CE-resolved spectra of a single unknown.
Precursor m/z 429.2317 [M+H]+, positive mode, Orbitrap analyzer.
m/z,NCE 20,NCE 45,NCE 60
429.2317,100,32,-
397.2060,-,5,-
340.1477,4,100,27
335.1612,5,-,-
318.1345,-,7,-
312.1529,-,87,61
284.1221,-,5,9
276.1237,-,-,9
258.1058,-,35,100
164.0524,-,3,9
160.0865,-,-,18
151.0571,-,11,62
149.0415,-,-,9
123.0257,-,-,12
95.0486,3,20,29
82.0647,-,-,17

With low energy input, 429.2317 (C23H33N4O2S+) is the prominent product ion; with high energy input, 258.1058 (C14H16N3S+) is.
Question: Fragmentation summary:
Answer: 340.1477 C19H22N3OS+, 312.1529 C18H22N3S+, 258.1058 C14H16N3S+, 160.0865 C9H10N3+, 151.0571 C9H11S+, 95.0486 C6H7O+, 82.0647 C5H8N+
Question: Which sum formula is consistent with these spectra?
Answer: C23H32N4O2S
Question: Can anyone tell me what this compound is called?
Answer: N-(3-METHOXYPROPYL)-1-(6-{[4-(PROPAN-2-YL)PHENYL]SULFANYL}PYRIDAZIN-3-YL)PIPERIDINE-4-CARBOXAMIDE
Question: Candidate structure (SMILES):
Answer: COCCCNC(=O)C1CCN(c2ccc(Sc3ccc(C(C)C)cc3)nn2)CC1
